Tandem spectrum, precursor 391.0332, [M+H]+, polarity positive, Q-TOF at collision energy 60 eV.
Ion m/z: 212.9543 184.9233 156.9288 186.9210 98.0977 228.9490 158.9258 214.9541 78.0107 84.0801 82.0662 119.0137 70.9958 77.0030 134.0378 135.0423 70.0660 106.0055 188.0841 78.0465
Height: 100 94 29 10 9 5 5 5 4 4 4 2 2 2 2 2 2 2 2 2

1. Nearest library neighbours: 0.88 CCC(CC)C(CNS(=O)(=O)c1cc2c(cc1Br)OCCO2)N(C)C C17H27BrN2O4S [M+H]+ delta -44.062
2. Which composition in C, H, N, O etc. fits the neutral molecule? C14H19BrN2O4S
3. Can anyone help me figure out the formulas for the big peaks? 212.9543 C8H6BrO2+; 184.9233 C6H2BrO2+; 156.9288 C5H2BrO+; 98.0977 C6H12N+; 84.0801 C5H10N+
4. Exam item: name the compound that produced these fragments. ({1-[(7-bromo-2,3-dihydro-1,4-benzodioxin-6-yl)sulfonyl]pyrrolidin-2-yl}methyl)(methyl)amine
5. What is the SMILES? CNCC1CCCN1S(=O)(=O)c1cc2c(cc1Br)OCCO2
